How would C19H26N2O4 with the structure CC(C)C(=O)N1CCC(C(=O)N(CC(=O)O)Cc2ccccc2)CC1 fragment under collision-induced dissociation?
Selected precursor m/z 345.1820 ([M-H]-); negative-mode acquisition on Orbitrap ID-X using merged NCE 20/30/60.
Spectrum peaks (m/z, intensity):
strong (>30%): 86.061 [C4H8NO-] 164.071 [C9H10NO2-] 196.134 [C11H18NO2-] 301.192 [C18H25N2O2-] 345.181 [C19H25N2O4-]
medium (5-30%): 41.998 [CNO-] 91.055 [C7H7-] 146.061 [C9H8NO-] 154.123 [C9H16NO-] 209.129 [C11H17N2O2-] 244.170
weak (<5%): 85.065 [C5H9O-] 97.065 [C6H9O-] 112.076 [C6H10NO-] 118.066 [C8H8N-] 131.037 [C8H5NO-] 180.102 [C10H14NO2-] 184.113 [C13H14N-] 214.123 [C14H16NO-] 285.160 [C17H21N2O2-]
